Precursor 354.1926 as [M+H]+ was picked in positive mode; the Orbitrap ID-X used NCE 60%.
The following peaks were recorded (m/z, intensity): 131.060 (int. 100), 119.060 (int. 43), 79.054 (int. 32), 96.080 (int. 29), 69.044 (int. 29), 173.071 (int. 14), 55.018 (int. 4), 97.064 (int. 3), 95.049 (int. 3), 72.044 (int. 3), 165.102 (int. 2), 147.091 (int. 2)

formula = C19H23N5O2
smiles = n1(CC2CC(O)C(NC(=O)CCn3ccc4cccnc43)C2)cccn1
